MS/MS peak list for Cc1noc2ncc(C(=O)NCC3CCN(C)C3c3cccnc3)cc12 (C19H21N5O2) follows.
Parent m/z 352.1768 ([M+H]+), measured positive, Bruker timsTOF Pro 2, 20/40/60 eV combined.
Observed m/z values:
[80.050, 18%] [C5H6N+] [96.081, 36%] [C6H10N+]
[120.081, 25%] [C8H10N+] [132.081, 9%] [C9H10N+]
[133.040, 10%] [C7H5N2O+] [161.035, 48%] [C8H5N2O2+]
[163.123, 12%] [C10H15N2+] [352.177, 100%] [C19H22N5O2+]
